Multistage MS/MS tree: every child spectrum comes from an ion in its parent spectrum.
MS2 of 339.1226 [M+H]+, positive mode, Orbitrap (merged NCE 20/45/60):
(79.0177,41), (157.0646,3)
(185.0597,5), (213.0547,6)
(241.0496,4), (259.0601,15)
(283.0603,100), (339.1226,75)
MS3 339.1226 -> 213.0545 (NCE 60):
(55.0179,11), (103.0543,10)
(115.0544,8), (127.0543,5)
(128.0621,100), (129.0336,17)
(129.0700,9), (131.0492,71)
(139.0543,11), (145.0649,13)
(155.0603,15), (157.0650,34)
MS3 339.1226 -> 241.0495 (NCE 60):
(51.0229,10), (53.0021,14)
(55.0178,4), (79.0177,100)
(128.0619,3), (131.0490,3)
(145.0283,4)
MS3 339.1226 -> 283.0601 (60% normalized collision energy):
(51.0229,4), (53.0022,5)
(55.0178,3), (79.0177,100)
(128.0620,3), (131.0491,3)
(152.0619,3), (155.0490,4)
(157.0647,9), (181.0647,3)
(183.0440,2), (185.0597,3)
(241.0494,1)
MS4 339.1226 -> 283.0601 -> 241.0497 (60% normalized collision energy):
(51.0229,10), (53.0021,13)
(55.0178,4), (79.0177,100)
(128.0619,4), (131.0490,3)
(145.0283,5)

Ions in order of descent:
C20H19O5+ -(C7H10O2)-> C13H9O3+
C20H19O5+ -(C6H10O)-> C14H9O4+
C20H19O5+ -(C4H8)-> C16H11O5+ -(C2H2O)-> C14H9O4+
{"formula": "C20H18O5", "np_class": "Shikimates and Phenylpropanoids; Isoflavonoids; Isoflavones", "smiles": "CC(C)=CCc1c(O)cc(O)c2c(=O)c(-c3ccc(O)cc3)coc12", "name": "Lupiwighteone", "main_family": "Fabaceae"}
